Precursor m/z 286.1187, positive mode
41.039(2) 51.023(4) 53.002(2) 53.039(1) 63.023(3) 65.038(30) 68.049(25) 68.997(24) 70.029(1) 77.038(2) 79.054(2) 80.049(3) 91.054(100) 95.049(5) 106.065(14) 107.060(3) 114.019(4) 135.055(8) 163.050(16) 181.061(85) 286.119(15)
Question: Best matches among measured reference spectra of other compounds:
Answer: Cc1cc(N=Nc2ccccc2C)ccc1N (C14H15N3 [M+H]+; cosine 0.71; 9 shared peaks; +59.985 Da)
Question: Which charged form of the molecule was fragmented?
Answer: [M+H]+
Question: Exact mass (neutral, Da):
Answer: 285.1113
Question: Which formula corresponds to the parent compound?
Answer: C15H15N3O3
Question: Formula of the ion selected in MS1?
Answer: C15H16N3O3+
Question: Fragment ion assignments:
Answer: 163.050 C8H7N2O2+; 135.055 C7H7N2O+; 107.060 C6H7N2+; 106.065 C7H8N+; 91.054 C7H7+
Question: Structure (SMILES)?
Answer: O=C(NOCc1ccccc1)c1cnc(C2CC2)[nH]c1=O
Question: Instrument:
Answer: Orbitrap ID-X, MSn scans merged into one pseudo-MS2
Question: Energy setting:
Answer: stepped or merged NCE 15/20/40/60
